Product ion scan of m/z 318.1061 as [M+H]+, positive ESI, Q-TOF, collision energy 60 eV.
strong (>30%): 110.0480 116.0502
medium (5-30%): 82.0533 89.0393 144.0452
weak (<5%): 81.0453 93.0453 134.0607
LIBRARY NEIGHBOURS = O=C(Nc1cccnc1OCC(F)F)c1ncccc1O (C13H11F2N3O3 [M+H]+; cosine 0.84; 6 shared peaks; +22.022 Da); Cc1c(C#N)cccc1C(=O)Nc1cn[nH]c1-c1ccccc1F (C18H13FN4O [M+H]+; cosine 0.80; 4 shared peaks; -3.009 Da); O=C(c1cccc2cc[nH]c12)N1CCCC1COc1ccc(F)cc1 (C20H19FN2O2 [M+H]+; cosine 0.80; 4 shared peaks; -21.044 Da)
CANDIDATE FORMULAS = C8H20FN5O3S2 (-1.1 ppm), C8H15ClF3N7O (+3.0 ppm), C16H13F2N3O2 (+3.9 ppm); 52 CHNOPSFCl formulas within 10 ppm
FORMULA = C16H13F2N3O2
FRAGMENTS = 82.0533 C4H6N2+
SMILES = [nH]1ccc2cccc(C(=O)Nc3cccnc3OCC(F)F)c12
